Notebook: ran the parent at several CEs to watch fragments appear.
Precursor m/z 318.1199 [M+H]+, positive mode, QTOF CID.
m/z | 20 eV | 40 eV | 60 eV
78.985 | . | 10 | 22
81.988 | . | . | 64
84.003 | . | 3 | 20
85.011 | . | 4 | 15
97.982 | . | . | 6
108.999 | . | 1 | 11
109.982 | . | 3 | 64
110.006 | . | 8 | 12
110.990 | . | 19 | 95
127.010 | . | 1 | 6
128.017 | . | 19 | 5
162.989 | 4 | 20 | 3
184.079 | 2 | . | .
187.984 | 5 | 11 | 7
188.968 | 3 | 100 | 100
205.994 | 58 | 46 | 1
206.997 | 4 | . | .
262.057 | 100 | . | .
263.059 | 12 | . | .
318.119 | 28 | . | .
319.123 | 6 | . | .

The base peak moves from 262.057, C10H16NO3S2+, at the lowest energy to 188.968, C6H5O3S2+, at the highest.
- For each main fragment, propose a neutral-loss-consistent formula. 262.057 C10H16NO3S2+, 205.994 C6H8NO3S2+, 188.968 C6H5O3S2+, 187.984 C6H6NO2S2+, 162.989 C5H7O2S2+, 110.990 C5H3OS+, 109.982 C5H2OS+, 85.011 C4H5S+
- MolecularFormula: C14H23NO3S2
- Assigned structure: CCC(C)N(C(=O)c1cc(S(C)(=O)=O)cs1)C(C)CC
